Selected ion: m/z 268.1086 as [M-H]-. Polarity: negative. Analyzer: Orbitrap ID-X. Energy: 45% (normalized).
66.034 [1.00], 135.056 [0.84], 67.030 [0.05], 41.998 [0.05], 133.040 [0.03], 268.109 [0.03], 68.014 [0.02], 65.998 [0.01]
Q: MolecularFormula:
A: C15H15N3O2
Q: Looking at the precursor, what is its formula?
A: C15H14N3O2-
Q: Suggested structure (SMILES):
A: O=C(NCc1ccccc1)c1cc(=O)[nH]c(C2CC2)n1
